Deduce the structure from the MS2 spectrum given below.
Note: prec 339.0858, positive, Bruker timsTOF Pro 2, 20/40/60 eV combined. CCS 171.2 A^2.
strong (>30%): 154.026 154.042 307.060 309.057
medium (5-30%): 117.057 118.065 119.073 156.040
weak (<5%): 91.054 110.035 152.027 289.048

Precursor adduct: [M+H]+. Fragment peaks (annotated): 307.060 C13H12ClN4O3+, 154.042 C8H9ClN+, 154.026 C5H4N3O3+, 119.073 C8H9N+, 118.065 C8H8N+. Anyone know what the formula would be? C14H15ClN4O4. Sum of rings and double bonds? 9. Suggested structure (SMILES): COC(CNC(=O)c1n[nH]c(C)c1[N+](=O)[O-])c1cccc(Cl)c1.
